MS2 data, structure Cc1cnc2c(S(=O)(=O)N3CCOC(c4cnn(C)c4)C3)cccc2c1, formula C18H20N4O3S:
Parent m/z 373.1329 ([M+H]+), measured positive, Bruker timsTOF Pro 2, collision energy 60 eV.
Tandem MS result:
```text
136.0872	100.0,
107.0607	62.4,
109.0762	36.2,
95.0604	33.2,
115.0545	31.2,
142.0654	21.5,
105.0446	16.7,
80.0495	15.1
```
CCS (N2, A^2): 183.8
